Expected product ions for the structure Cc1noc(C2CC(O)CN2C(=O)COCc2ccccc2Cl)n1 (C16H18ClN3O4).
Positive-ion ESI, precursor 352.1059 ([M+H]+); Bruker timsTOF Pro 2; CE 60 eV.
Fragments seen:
<peaks>
<pt mz="89.039" intensity="0.16"/>
<pt mz="99.000" intensity="0.10"/>
<pt mz="125.016" intensity="1.00"/>
</peaks>
